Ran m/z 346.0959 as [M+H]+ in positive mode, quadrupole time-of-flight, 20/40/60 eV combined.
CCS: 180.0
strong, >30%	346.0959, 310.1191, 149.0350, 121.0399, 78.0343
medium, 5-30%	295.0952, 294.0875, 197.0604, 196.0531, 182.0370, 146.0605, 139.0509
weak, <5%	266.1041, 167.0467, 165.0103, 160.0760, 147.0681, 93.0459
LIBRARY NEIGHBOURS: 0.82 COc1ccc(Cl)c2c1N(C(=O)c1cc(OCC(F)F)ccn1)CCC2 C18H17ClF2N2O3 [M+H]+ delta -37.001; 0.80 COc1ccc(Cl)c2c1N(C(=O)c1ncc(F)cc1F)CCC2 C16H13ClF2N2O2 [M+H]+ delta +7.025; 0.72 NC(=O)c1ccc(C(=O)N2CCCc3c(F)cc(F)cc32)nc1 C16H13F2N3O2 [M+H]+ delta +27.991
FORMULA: C17H16ClN3O3
FRAGMENTS: 310.1191 C17H16N3O3+, 182.0370 C9H9ClNO+, 149.0350 C7H5N2O2+, 121.0399 C6H5N2O+, 78.0343 C5H4N+
NEUTRAL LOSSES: ClH (hydrogen chloride) to 310.1191
GROUPS: amide; methoxy; benzene ring; pyridine; aryl chloride
SMILES: COc1ccc(Cl)c2c1N(C(=O)c1ccc(C(N)=O)cn1)CCC2
